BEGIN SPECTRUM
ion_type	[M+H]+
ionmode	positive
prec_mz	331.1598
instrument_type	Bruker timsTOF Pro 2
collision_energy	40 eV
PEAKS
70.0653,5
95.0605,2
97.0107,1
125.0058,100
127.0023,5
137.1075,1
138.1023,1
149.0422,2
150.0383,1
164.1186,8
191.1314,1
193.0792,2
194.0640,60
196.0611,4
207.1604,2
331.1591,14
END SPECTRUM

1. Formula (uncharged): C17H22N4OS
2. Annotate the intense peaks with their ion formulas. 194.0640 C10H12NOS+, 164.1186 C9H14N3+, 125.0058 C6H5OS+, 70.0653 C4H8N+
3. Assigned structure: Cc1ccc(C(=O)N2CCN(c3ccnc(C(C)C)n3)CC2)s1
